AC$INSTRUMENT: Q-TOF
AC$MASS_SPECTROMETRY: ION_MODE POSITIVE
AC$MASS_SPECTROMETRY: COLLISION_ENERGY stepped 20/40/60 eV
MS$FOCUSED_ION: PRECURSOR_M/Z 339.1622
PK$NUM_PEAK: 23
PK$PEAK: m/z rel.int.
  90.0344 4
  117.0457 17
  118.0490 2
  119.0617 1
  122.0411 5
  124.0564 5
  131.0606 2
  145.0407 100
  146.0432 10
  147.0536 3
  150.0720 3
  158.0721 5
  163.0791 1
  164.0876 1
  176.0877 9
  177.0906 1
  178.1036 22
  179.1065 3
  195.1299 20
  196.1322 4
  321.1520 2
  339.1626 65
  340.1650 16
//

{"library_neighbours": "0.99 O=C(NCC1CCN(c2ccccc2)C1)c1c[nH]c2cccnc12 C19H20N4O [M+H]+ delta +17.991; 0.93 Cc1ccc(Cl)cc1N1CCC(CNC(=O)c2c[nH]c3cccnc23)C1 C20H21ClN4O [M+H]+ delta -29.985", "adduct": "[M+H]+", "neutral_mass": "338.1543", "formula": "C19H19FN4O", "rdbe": "12", "smiles": "O=C(NCC1CCN(c2ccccc2F)C1)c1c[nH]c2cccnc12"}
